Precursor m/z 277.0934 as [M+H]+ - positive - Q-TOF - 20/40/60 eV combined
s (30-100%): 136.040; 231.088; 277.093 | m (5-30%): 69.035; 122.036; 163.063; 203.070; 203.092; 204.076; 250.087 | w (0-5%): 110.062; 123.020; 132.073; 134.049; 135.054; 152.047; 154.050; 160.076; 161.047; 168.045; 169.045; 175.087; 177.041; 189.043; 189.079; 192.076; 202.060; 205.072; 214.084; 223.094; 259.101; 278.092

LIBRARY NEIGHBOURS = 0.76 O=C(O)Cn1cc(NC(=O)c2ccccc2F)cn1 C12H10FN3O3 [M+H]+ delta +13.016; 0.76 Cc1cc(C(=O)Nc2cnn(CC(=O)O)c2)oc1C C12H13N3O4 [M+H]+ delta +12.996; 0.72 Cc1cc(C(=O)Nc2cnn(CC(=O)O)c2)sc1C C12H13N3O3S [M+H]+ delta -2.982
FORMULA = C12H12N4O4
PRECURSOR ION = C12H13N4O4+
FRAGMENTS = 231.088 C11H11N4O2+, 189.079 C9H9N4O+, 163.063 C7H7N4O+, 152.047 C6H6N3O2+, 136.040 C7H6NO2+, 134.049 C7H6N2O+, 123.020 C5H3N2O2+, 122.036 C5H4N3O+
NEUTRAL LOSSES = CH2O2 (formic acid (or H2O + CO)) to 231.088
SMILES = O=C(O)Cn1cc(NC(=O)c2cc(C3CC3)on2)cn1
